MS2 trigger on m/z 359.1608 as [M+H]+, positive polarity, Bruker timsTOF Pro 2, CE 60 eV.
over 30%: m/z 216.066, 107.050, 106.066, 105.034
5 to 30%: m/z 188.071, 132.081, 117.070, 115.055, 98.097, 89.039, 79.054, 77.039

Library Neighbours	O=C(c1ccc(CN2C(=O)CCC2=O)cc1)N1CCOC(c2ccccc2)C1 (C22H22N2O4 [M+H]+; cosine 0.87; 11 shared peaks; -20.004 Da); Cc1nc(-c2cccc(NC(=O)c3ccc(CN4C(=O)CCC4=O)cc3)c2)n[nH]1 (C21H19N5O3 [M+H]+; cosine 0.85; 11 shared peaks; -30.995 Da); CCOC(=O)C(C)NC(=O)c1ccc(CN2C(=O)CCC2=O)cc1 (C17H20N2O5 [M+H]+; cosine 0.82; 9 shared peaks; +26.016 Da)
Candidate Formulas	C10H24F2N8S2 (+0.5 ppm), C19H22N2O5 (+1.8 ppm), C11H25Cl2FN8 (-7.8 ppm); 76 CHNOPSFCl formulas within 10 ppm
Formula	C19H22N2O5
Fragments	216.066 C12H10NO3+, 132.081 C9H10N+, 107.050 C7H7O+, 106.066 C7H8N+, 105.034 C7H5O+
Rdbe	10
Smiles	O=C(NC1(C(=O)O)CCCCC1)c1ccc(CN2C(=O)CCC2=O)cc1
